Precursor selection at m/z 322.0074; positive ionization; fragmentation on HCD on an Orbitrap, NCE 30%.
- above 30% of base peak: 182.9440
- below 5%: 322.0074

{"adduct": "[M+H]+", "formula": "C14H12BrNO3", "groups": "ester, benzene ring, pyridine, aryl bromide", "smiles": "Cc1cc(OC(=O)c2ccccc2Br)cc(=O)n1C", "name": "1,6-dimethyl-2-oxo-1,2-dihydro-4-pyridinyl 2-bromobenzoate"}
